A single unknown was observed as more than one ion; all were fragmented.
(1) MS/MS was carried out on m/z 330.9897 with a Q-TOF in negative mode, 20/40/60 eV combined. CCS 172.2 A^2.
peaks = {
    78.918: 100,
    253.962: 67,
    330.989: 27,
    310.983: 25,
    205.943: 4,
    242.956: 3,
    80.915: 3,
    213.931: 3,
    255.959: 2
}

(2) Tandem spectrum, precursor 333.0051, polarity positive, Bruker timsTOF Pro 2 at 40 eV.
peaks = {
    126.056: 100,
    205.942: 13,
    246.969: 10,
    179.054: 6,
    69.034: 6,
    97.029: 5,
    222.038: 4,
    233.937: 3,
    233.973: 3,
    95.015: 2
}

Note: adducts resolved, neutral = 331.9970 from 330.9897 as [M-H]-, 331.9978 from 333.0051 as [M+H]+.
State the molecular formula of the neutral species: C12H11BrF2N2O2. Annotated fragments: from the [M-H]- precursor, 310.983 C12H9BrFN2O2-, 253.962 C10H6BrFNO-, 205.943 C6H3BrF2N-, 78.918 Br-. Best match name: N1-(5-bromo-2,4-difluorophenyl)-N'1-methylcyclopropane-1,1-dicarboxamide. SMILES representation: CNC(=O)C1(C(=O)Nc2cc(Br)c(F)cc2F)CC1.
